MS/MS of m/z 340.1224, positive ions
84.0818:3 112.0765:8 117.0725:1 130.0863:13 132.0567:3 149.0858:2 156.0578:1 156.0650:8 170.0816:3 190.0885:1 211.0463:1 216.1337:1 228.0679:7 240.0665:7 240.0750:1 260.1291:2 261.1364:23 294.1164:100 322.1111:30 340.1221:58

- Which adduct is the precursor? [M+H]+
- Elemental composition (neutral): C16H21NO5S
- Which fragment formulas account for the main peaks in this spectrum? 322.1111 C16H20NO4S+; 294.1164 C15H20NO3S+; 261.1364 C15H19NO3+; 156.0650 C7H10NO3+; 130.0863 C6H12NO2+
- Neutral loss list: H2O (water) to 322.1111, CH2O2 (formic acid (or H2O + CO)) to 294.1164
- Hallmark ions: 84.0818 = tetrahydropyridinium (piperidine type)
- Give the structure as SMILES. c1(CC(C(=O)N2CCC(C(=O)O)CC2)S(C)(=O)=O)ccccc1
- Instrument: Bruker timsTOF Pro 2
- Energy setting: 20 eV
- CCS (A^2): 172.0
